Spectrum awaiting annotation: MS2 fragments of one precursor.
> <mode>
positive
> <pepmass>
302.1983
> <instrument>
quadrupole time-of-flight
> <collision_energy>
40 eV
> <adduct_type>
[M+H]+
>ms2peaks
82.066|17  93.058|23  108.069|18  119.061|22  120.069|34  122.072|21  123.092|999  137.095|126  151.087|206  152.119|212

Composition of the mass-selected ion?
C16H24N5O+
Fragmentation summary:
152.119 C8H14N3+, 151.087 C8H11N2O+, 123.092 C7H11N2+, 120.069 C7H8N2+
Neutral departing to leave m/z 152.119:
C8H10N2O
Suggest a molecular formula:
C16H23N5O
Which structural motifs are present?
amide; aniline nitrogen; pyridine; pyrazole
Tentative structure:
c1ccc(N(C)C(=O)Cc2c(C)nn(C)c2C)c(N(C)C)n1
